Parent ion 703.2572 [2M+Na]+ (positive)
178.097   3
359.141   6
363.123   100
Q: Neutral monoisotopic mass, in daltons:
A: 340.1336
Q: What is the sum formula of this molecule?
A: C18H17FN4O2
Q: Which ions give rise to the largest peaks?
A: 363.123 C18H17FN4NaO2+, 178.097 C9H12N3O+
Q: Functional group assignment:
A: amide, benzene ring, pyrrolidine, pyrazole, aryl fluoride
Q: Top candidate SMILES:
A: Cc1cnn(C2CCN(C(=O)c3cc(-c4ccccc4F)on3)C2)c1
Q: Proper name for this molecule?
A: 5-(2-fluorophenyl)-3-[3-(4-methyl-1H-pyrazol-1-yl)pyrrolidine-1-carbonyl]-1,2-oxazole
Q: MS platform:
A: Bruker timsTOF Pro 2
Q: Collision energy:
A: 40 eV
Q: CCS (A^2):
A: 267.6
